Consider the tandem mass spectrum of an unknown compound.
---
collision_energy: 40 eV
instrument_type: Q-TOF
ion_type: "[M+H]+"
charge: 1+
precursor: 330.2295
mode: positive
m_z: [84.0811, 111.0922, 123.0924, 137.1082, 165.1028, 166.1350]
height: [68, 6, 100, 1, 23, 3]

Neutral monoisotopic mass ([M+H]+): 330.2295 - 1.0073 = 329.2222 Da
There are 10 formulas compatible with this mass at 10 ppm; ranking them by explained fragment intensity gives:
C15H28FN5O2 -1.5 ppm, 100%
C18H27N5O +2.0 ppm, 100%
C16H32N3O2P -3.0 ppm, 100%
C15H31N5OS -8.2 ppm, 100%
C17H32ClN3O -3.5 ppm, 88%
Tie-break: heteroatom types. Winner C18H27N5O (+2.0 ppm, RDBE 8); runner-up C15H28FN5O2 needs more element kinds.
My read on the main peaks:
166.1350 C9H16N3+, loss of C9H12N2O
165.1028 C9H13N2O+, loss of C9H15N3
123.0924 C7H11N2+, loss of C11H17N3O
111.0922 C6H11N2+, loss of C12H17N3O
84.0811 C5H10N+, loss of C13H18N4O; tetrahydropyridinium (piperidine type)
The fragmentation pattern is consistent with Cc1cnn(C2CCCN(C(=O)CCc3c(C)nn(C)c3C)C2)c1, formula C18H27N5O.
